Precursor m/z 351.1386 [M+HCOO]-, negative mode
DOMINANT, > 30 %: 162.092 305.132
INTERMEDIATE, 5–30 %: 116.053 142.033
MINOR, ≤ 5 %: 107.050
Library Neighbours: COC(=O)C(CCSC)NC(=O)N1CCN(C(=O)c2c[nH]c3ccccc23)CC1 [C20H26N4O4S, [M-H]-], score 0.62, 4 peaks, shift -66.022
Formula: C16H22N2O2S
Fragments: 305.132 C16H21N2O2S-; 162.092 C10H12NO-; 116.053 C5H10NS-
Neutral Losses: CH2O2 (formic acid from the adduct) to 305.132
Groups: urea; thioether; benzene ring
Smiles: Cc1cccc2c1OCCC2NC(=O)NCC1CCCS1
Name: 1-[(4R)-8-methyl-3,4-dihydro-2H-1-benzopyran-4-yl]-3-[(thiolan-2-yl)methyl]urea
Instrument: Bruker timsTOF Pro 2
Collision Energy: 20 eV
Ccs: 200.2
